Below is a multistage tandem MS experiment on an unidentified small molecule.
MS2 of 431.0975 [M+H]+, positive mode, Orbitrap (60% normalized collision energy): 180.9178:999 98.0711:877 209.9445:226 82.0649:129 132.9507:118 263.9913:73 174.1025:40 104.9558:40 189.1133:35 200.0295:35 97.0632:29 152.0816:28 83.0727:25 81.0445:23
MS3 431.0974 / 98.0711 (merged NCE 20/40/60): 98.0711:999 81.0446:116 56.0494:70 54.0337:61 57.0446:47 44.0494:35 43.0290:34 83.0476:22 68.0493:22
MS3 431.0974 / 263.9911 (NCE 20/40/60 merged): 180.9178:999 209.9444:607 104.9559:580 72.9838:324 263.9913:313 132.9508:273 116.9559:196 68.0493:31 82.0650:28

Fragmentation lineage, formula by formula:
C17H24ClN4O3S2+, minus C13H16ClNO3S2 gives C4H8N3+
C17H24ClN4O3S2+, minus C8H13N3O gives C9H11ClNO2S2+
formula	C17H23ClN4O3S2
smiles	Cc1cc(NC(=O)C2CCN(S(=O)(=O)c3ccc(Cl)s3)CC2)n(C(C)C)n1
